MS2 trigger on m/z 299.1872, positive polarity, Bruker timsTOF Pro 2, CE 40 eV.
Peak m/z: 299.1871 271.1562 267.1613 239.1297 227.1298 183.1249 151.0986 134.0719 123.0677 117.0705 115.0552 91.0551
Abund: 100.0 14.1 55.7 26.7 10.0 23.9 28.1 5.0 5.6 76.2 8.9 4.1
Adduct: [M+H]+
Which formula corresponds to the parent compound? C17H22N4O
Exercise: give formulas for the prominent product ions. 267.1613 C16H19N4+, 151.0986 C7H11N4+, 117.0705 C9H9+
Which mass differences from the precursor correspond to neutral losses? CH4O (methanol) to 267.1613
Substructure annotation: methoxy, benzene ring, pyrrolidine
Assigned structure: COC1CCN(c2nnc(C3CCc4ccccc43)n2C)C1
So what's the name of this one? 3-(2,3-dihydro-1H-inden-1-yl)-5-[(3S)-3-methoxypyrrolidin-1-yl]-4-methyl-4H-1,2,4-triazole
